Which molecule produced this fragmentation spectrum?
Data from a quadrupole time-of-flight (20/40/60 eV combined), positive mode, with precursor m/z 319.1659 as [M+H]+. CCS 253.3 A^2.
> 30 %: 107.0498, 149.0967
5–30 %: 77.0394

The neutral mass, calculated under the [M+H]+ assumption, is 319.1659 - 1.0073 = 318.1586 Da.
There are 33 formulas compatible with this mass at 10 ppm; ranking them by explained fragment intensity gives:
C17H22N2O4 +2.1 ppm, 100%
C15H27O5P -3.1 ppm, 100%
C17H22F4O -6.5 ppm, 100%
Fragment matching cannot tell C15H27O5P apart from C17H22N2O4; the correct formula is C17H22N2O4 (+2.1 ppm, RDBE 8).
The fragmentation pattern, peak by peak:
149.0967 C10H13O+, loss of C7H10N2O3
107.0498 C7H7O+, loss of C10H16N2O3; hydroxybenzyl
77.0394 C6H5+, loss of C11H18N2O4; phenyl
Structural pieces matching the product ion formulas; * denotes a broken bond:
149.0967 *Cc1ccc(OCCC)cc1
77.0394 *c1ccc(*)cc1
The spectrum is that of 3-(2,5-dioxopyrrolidin-1-yl)-N-[(4-propoxyphenyl)methyl]propanamide, C17H22N2O4, SMILES CCCOc1ccc(CNC(=O)CCN2C(=O)CCC2=O)cc1.
